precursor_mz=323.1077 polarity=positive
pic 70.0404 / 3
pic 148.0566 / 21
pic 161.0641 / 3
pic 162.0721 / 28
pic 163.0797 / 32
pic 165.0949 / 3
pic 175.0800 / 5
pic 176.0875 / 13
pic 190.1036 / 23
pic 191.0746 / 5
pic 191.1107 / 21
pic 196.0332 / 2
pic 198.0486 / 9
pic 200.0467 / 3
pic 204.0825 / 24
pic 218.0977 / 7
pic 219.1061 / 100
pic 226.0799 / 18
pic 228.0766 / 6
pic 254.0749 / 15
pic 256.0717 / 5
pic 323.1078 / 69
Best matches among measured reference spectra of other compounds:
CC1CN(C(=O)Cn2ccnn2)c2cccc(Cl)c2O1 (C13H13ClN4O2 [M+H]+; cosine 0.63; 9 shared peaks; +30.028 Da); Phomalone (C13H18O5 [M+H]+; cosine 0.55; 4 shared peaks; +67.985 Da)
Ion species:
[M+H]+
Give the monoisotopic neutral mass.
322.0997
Provide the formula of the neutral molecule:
C15H16ClFN4O
Exercise: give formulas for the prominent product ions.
204.0825 C12H11FNO+; 163.0797 C10H10FN+; 162.0721 C10H9FN+
Identified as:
1-(8-chloro-6-fluoro-5-methyl-1,2,3,4-tetrahydroquinolin-1-yl)-2-(1H-1,2,4-triazol-1-yl)propan-1-one
Report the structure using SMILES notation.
n1cnn(C(C)C(=O)N2CCCc3c(C)c(F)cc(Cl)c32)c1
Which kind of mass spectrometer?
Bruker timsTOF Pro 2
CE:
20/40/60 eV combined
Collision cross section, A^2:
172.9
